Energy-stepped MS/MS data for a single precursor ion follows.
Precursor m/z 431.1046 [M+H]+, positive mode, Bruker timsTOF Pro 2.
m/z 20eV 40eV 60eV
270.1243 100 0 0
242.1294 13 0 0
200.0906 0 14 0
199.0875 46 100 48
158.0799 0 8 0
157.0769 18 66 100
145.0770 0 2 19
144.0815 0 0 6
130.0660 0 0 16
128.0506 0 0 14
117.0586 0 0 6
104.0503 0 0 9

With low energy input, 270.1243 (C15H16N3O2+) is the prominent product ion; with high energy input, 157.0769 (C10H9N2+) is.
- Major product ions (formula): 270.1243 C15H16N3O2+; 242.1294 C14H16N3O+; 199.0875 C12H11N2O+; 157.0769 C10H9N2+; 128.0506 C9H6N+
- Which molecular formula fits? C21H20Cl2N4O2
- Structure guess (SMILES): CN(CC(=O)Nc1c(Cl)cccc1Cl)C(=O)CCc1cnn(-c2ccccc2)c1
- What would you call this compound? N-{[(2,6-dichlorophenyl)carbamoyl]methyl}-N-methyl-3-(1-phenyl-1H-pyrazol-4-yl)propanamide
